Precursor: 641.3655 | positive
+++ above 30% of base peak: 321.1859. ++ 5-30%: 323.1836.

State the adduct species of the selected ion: [2M+H]+
Q: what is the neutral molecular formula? C15H24N6S
Peak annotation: 321.1859 C15H25N6S+
Instrument: Bruker timsTOF Pro 2
Energy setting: 20 eV
Collision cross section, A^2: 244.7
